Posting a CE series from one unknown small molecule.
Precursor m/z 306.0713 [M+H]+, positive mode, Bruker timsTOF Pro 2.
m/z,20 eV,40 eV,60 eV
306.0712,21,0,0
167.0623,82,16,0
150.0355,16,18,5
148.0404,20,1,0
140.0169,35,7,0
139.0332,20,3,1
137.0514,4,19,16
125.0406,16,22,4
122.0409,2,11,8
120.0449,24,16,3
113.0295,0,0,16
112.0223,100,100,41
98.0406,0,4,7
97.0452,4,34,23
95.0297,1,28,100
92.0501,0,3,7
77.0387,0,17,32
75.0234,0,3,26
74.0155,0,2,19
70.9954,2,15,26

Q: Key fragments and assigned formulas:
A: 167.0623 C8H8FN2O+; 125.0406 C7H6FO+; 113.0295 C5H7NS+; 97.0452 C6H6F+; 95.0297 C6H4F+; 77.0387 C6H5+; 75.0234 C6H3+
Q: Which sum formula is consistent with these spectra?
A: C14H12FN3O2S
Q: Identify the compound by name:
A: 3-[(2-fluorophenoxy)methyl]-5-[(2-methyl-1,3-thiazol-4-yl)methyl]-1,2,4-oxadiazole
Q: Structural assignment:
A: Cc1nc(Cc2nc(COc3ccccc3F)no2)cs1
